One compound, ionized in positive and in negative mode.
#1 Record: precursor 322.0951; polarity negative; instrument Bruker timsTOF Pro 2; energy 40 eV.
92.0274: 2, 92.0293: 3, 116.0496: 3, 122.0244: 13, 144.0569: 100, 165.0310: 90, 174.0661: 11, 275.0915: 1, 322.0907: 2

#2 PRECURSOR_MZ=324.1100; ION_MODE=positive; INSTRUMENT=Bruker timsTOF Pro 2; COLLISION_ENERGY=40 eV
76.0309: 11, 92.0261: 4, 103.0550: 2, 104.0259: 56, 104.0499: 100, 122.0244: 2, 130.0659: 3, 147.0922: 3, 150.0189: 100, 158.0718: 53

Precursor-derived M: 323.1024 from 322.0951 as [M-H]-; 323.1027 from 324.1100 as [M+H]+.
{"formula": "C16H13N5O3", "fragments": "from the [M-H]- precursor, 165.0310 C7H5N2O3-, 144.0569 C8H6N3-, 122.0244 C6H4NO2-, 116.0496 C8H6N-", "name": "3-nitro-N-[(3-phenyl-1H-1,2,4-triazol-5-yl)methyl]benzamide", "smiles": "O=C(NCc1nc(-c2ccccc2)n[nH]1)c1cccc([N+](=O)[O-])c1"}
